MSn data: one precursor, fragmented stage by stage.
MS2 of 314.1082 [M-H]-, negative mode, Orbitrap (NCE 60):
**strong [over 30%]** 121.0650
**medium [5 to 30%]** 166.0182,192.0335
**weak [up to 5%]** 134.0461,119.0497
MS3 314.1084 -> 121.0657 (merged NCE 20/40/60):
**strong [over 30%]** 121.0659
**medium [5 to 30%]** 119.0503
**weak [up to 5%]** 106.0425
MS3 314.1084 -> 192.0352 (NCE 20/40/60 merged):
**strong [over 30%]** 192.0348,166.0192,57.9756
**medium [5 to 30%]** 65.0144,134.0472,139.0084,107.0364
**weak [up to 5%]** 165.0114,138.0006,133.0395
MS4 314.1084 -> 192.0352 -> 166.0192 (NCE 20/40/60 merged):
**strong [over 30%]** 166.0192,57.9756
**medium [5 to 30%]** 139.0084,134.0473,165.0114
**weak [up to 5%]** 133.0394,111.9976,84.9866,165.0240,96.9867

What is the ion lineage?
C15H16N5OS- -(C7H7N5S)-> C8H9O-
C15H16N5OS- -(C8H10O)-> C7H6N5S- -(C2H2)-> C5H4N5S-
MolecularFormula: C15H17N5OS. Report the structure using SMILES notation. Cc1ccc(OCCSc2nc3ncnc(N)c3[nH]2)cc1C.
